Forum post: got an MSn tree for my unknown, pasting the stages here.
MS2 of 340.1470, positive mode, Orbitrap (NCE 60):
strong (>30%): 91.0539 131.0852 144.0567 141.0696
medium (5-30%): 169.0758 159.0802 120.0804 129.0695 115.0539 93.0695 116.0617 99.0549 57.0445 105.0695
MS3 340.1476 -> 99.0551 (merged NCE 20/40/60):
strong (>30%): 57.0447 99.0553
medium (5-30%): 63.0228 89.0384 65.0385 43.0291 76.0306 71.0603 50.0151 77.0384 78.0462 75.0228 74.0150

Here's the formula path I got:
C19H22N3OS+ -(C15H15NS)-> C4H7N2O+
- The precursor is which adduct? [M+H]+
- Molecular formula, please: C19H21N3OS
- Write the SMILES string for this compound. Cc1ccc(C2CC2C(=O)NNC(=S)NCc2ccccc2)cc1
